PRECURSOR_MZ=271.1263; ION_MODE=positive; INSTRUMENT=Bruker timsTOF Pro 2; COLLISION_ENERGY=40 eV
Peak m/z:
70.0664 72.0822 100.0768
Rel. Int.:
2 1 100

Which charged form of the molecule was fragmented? [M+H]+. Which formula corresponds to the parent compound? C13H16F2N2O2. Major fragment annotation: 100.0768 C5H10NO+. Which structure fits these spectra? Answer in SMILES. O=C(CCN1CCOCC1)Nc1ccc(F)c(F)c1.
